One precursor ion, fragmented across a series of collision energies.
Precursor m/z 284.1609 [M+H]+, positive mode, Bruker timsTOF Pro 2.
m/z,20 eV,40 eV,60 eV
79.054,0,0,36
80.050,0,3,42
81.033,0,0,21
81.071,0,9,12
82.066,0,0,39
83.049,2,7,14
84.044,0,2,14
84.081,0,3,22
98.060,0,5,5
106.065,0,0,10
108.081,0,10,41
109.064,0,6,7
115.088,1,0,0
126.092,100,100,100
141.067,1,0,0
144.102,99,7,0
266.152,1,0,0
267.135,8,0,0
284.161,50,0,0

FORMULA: C13H21N3O4
SMILES: NC(=O)C1CC(NC(=O)N2CCCC(CC(=O)O)C2)C1
